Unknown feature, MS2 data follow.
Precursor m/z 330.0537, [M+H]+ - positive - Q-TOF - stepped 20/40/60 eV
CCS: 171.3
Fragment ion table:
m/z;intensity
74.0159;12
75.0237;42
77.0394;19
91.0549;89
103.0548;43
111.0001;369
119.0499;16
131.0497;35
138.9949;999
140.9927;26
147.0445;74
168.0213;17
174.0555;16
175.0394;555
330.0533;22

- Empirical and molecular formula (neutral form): C17H12ClNO4
- Give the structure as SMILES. c1(Cl)ccccc1C(=O)NCc1c(C(=O)O)oc2ccccc12
